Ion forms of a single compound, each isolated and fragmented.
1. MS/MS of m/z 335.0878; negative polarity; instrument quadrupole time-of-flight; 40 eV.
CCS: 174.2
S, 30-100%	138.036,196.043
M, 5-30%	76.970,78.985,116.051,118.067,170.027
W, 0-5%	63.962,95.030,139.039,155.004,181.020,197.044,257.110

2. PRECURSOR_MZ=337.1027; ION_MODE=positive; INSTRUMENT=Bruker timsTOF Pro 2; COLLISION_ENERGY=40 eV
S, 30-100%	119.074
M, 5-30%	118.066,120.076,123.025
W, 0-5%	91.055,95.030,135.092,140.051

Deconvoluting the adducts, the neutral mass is 336.0951 from 335.0878 as [M-H]-, 336.0954 from 337.1027 as [M+H]+.
{"formula": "C16H17FN2O3S", "fragments": "from the [M-H]- precursor, 196.043 C9H10NO2S-, 170.027 C7H8NO2S-, 138.036 C7H5FNO-, 118.067 C8H8N-, 78.985 CH3O2S-", "name": "4-fluoro-N-[1-(2-methanesulfonamidophenyl)ethyl]benzamide", "smiles": "c1cc(C(=O)NC(C)c2ccccc2NS(C)(=O)=O)ccc1F"}
